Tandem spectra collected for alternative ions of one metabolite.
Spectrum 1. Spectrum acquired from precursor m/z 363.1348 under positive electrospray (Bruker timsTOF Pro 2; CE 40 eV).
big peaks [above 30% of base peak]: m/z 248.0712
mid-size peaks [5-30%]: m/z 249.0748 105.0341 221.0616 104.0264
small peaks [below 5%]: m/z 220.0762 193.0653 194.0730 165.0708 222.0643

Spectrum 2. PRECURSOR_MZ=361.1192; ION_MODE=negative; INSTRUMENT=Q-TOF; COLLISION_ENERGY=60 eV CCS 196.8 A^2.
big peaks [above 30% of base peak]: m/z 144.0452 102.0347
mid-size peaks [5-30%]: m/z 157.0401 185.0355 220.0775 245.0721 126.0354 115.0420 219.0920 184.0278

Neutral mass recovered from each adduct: 362.1275 from 363.1348 as [M+H]+; 362.1265 from 361.1192 as [M-H]-.
- Based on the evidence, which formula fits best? C21H18N2O4
- Key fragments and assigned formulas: from the [M+H]+ precursor, 248.0712 C16H10NO2+, 220.0762 C15H10NO+, 105.0341 C7H5O+, 104.0264 C7H4O+
- Proposed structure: O=C(O)C1CCN(C(=O)c2ccccc2-c2ncc(-c3ccccc3)o2)C1
